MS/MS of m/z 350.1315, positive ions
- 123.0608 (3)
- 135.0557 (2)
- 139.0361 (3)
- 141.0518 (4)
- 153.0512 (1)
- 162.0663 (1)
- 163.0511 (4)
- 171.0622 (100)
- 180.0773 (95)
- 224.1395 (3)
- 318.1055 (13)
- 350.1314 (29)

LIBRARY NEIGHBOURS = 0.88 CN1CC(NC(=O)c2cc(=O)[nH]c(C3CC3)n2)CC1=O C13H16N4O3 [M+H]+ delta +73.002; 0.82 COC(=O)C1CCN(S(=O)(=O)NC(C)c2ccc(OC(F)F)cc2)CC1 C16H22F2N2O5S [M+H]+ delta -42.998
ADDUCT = [M+H]+
CANDIDATE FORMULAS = C10H17F2N9OS (-0.7 ppm), C17H17F2N3O3 (+1.2 ppm), C9H24FN5O4S2 (-3.3 ppm), C17H20ClF4N (+6.3 ppm); 77 CHNOPSFCl formulas within 10 ppm
FORMULA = C17H17F2N3O3
FRAGMENTS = 318.1055 C16H14F2N3O2+, 180.0773 C8H10N3O2+, 171.0622 C9H9F2O+, 141.0518 C8H7F2+
GROUPS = amide; methoxy; benzene ring; pyrimidine; aryl fluoride
SMILES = COCC(NC(=O)c1cc(=O)[nH]c(C2CC2)n1)c1ccc(F)c(F)c1
INSTRUMENT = Bruker timsTOF Pro 2
COLLISION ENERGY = 20 eV
CCS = 188.3
